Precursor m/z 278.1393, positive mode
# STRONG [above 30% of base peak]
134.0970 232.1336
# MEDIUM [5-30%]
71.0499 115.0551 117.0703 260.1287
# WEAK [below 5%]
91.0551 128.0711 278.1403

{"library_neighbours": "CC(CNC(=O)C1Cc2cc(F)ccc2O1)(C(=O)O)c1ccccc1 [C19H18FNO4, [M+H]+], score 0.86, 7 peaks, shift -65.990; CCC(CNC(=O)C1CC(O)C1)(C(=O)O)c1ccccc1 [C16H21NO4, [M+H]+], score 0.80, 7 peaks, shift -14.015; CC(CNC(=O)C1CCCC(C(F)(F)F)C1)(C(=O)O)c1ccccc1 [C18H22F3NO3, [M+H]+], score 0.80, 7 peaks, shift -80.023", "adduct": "[M+H]+", "candidate_formulas": "C15H19NO4 (+2.2 ppm), C13H24FNS2 (-5.0 ppm), C6H18F3N7S (+8.6 ppm); 16 CHNOPSFCl formulas within 10 ppm", "formula": "C15H19NO4", "groups": "carboxylic acid, amide, benzene ring", "name": "2-methyl-3-{[(2S)-oxolan-2-yl]formamido}-2-phenylpropanoic acid", "smiles": "CC(CNC(=O)C1CCCO1)(C(=O)O)c1ccccc1", "instrument": "Bruker timsTOF Pro 2", "collision_energy": "20/40/60 eV combined", "ccs": "159.7"}
